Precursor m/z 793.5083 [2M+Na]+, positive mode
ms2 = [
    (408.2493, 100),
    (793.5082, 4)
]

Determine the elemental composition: C20H31N7O. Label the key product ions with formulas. 408.2493 C20H31N7NaO+. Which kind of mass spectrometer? Bruker timsTOF Pro 2. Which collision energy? stepped 20/40/60 eV. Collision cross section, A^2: 276.6.
